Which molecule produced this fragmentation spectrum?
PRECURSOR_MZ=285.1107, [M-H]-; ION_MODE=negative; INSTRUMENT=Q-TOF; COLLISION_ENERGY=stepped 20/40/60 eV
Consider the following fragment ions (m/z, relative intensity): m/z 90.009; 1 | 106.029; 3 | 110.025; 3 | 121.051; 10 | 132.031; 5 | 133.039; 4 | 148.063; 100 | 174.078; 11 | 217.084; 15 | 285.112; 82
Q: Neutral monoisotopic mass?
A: 286.1178
Q: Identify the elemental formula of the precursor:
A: C13H13N6O2-
Q: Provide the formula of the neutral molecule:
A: C13H14N6O2
Q: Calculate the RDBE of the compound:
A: 10
Q: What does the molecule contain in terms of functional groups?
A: amide, aniline nitrogen, furan, pyrazole, pyrimidine
Q: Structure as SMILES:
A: c1nc(NCCNC(=O)c2ccco2)c2cnn(C)c2n1
Q: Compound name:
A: N-[2-({1-methyl-1H-pyrazolo[3,4-d]pyrimidin-4-yl}amino)ethyl]furan-2-carboxamide
